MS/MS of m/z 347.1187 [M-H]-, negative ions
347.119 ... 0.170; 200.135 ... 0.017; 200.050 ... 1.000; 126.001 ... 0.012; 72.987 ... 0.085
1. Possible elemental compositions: C10H19F3N4O6 (+0.9 ppm), C16H20N4O3S (+1.0 ppm), C10H20ClF3N6O2 (-8.2 ppm); 86 CHNOPSFCl formulas within 10 ppm
2. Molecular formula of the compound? C16H20N4O3S
3. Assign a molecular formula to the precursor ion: C16H19N4O3S-
4. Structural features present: ester; methoxy; urea; benzene ring
5. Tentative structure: COC(=O)CCCc1nnc(NC(=O)NC(C)c2ccccc2)s1
6. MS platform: Bruker timsTOF Pro 2
7. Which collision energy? 20/40/60 eV combined
8. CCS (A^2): 195.1
